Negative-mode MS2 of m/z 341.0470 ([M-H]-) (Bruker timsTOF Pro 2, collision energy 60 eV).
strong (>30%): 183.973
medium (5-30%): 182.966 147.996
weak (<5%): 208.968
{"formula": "C15H16Cl2N2O3", "smiles": "COCC1CN(C(=O)c2[nH]c3ccc(Cl)cc3c2Cl)CCO1"}
